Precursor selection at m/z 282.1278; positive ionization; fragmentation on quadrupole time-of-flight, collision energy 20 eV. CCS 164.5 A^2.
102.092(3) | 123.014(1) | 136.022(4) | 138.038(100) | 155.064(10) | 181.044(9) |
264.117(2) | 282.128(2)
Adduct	[M+H]+
Neutral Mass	281.1198
Formula	C13H19N3O2S
Groups	alcohol; urea; thiazole
Smiles	O=C(NCC1(CO)CC1)NC(c1nccs1)C1CC1
